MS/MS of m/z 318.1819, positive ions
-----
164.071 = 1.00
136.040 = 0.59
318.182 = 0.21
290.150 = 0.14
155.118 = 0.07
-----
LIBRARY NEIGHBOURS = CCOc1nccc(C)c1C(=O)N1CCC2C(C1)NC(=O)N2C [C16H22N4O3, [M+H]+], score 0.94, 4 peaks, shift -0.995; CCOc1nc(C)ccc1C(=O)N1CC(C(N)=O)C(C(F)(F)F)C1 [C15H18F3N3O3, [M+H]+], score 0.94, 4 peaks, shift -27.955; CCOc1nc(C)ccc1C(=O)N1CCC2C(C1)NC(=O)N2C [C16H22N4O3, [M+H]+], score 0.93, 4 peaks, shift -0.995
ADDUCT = [M+H]+
NEUTRAL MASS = 317.1739
FORMULA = C17H23N3O3
FRAGMENTS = 290.150 C15H20N3O3+, 164.071 C9H10NO2+, 155.118 C8H15N2O+, 136.040 C7H6NO2+
SMILES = CCOc1nc(C)ccc1C(=O)N1CCCC2C(=O)N(C)CC21
NAME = (4aR,7aS)-1-(2-ethoxy-6-methylpyridine-3-carbonyl)-6-methyl-octahydro-1H-pyrrolo[3,4-b]pyridin-5-one
INSTRUMENT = Bruker timsTOF Pro 2
COLLISION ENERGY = 20 eV
CCS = 178.2
